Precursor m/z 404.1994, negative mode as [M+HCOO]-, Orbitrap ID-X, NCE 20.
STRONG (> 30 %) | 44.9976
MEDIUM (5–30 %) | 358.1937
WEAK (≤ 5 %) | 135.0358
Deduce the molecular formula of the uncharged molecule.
C20H26FN3O2
Peak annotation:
358.1937 C20H25FN3O2-
Functional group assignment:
amide, methoxy, aniline nitrogen, nitrile, benzene ring, piperidine, aryl fluoride
Annotated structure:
COC1CCCC1CNC(=O)C1CCN(c2ccc(C#N)cc2F)CC1
